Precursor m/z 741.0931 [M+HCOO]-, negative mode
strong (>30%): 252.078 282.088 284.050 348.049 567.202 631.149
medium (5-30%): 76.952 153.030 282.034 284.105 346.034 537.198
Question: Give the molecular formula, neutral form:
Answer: C30H28N6O6S4
Question: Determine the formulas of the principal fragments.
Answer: 567.202 C30H27N6O6-; 282.088 C15H12N3O3-; 153.030 C6H5N2O3-; 76.952 CHS2-
Question: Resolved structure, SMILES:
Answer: CN1C(=O)C23CC4(C56CC78SSC(CO)(C(=O)N7C5Nc5ccccc56)N(C)C8=O)c5ccccc5NC4N2C(=O)C1(CO)SS3
Question: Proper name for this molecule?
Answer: Chaetocin
Question: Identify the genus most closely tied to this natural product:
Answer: Chaetomium
Question: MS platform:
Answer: Orbitrap ID-X
Question: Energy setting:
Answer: NCE 20
